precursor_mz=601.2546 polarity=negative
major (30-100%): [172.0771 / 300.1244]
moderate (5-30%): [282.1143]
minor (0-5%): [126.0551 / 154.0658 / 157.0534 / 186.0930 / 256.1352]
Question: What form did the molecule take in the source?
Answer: [2M-H]-
Question: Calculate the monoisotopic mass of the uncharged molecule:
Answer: 301.1314
Question: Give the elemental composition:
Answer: C17H19NO4
Question: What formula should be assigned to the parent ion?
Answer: C34H37N2O8-
Question: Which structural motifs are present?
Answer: carboxylic acid, amide, benzene ring, furan
Question: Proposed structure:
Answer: CC(C)(CC(=O)NC(c1ccccc1)c1ccco1)C(=O)O
Question: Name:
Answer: 3-{[(furan-2-yl)(phenyl)methyl]carbamoyl}-2,2-dimethylpropanoic acid
Question: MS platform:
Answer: Bruker timsTOF Pro 2
Question: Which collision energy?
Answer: 20/40/60 eV combined
Question: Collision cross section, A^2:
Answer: 237.6
